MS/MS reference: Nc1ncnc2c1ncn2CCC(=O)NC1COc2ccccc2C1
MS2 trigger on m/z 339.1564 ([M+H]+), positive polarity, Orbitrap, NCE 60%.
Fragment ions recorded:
136.0614 100 C5H6N5+
105.0695 96 C8H9+
133.0644 81 C9H9O+
55.0176 10 C3H3O+
72.0441 7 C3H6NO+
79.0539 5 C6H7+
44.0129 3 CH2NO+
103.0539 3 C8H7+
